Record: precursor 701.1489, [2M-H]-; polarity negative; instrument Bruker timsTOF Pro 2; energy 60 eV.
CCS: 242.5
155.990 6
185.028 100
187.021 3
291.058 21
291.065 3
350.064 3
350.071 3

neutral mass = 351.0777
formula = C16H17NO6S
fragments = 350.071 C16H16NO6S-, 185.028 C8H9O3S-
groups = carboxylic acid; aniline nitrogen; sulfonamide; benzene ring
smiles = CCOc1ccc(S(=O)(=O)Nc2ccc(OCC(=O)O)cc2)cc1
name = 2-[4-(4-ethoxybenzenesulfonamido)phenoxy]acetic acid
